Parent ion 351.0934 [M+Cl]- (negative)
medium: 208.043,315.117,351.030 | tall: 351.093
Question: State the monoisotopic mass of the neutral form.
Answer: 316.1245
Question: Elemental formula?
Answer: C17H20N2O2S
Question: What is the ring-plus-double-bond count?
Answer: 9
Question: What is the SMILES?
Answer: CSc1ccc(C(O)CNC(=O)Nc2ccccc2C)cc1
Question: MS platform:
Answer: Orbitrap ID-X
Question: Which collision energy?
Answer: NCE 15%
